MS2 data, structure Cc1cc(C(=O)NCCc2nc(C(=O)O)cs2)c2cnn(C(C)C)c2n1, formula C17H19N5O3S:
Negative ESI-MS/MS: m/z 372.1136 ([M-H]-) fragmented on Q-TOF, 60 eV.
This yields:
- +++ > 30 %: 171.0674 / 213.1149 / 170.0596
- ++ 5–30 %: 174.1033 / 65.9987 / 132.0564 / 217.1095 / 241.1091
Collision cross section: 195.1
